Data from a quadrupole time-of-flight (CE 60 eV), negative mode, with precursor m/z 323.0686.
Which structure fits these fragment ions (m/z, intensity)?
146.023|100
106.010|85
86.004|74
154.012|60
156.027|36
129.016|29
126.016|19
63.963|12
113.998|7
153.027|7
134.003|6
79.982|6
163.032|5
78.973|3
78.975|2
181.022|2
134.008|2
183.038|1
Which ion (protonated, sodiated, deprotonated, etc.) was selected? [M-H]-. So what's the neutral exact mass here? 324.0755. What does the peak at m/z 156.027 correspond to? C7H4F2NO-. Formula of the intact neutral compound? C12H15F3N2O3S. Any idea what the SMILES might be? CCCCS(=O)(=O)NCC(=O)Nc1ccc(F)c(F)c1F.
